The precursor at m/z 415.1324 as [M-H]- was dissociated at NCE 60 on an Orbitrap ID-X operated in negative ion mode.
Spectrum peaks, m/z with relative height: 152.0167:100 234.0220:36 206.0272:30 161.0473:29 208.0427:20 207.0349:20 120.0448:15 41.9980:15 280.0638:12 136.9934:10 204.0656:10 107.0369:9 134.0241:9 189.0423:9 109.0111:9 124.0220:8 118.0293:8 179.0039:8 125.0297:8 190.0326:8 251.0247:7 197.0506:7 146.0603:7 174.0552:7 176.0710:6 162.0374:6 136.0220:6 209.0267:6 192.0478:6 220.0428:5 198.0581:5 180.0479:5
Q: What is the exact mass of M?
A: 416.1406
Q: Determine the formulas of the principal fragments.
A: 234.0220 C11H8NO3S-, 208.0427 C10H10NO2S-, 206.0272 C10H8NO2S-, 161.0473 C9H7NO2-, 152.0167 C7H6NOS-
Q: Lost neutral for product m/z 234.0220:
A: C10H15NO2
Q: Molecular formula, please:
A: C21H24N2O5S
Q: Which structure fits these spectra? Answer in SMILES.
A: CCOC(=O)c1cc(CC)sc1NC(=O)C1CC(=O)N(c2ccc(OC)cc2)C1
